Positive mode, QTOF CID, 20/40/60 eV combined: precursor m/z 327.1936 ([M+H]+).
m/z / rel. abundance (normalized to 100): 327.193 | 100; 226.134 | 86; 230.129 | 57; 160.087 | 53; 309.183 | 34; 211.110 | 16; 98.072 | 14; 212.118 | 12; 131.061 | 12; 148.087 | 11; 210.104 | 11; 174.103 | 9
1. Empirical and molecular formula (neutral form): C17H22N6O
2. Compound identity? 2-{3-hydroxy-3-[(4-methyl-4H-1,2,4-triazol-3-yl)methyl]piperidin-1-yl}-4,6-dimethylpyridine-3-carbonitrile
3. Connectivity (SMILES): n1c(C)cc(C)c(C#N)c1N1CCCC(O)(Cc2nncn2C)C1
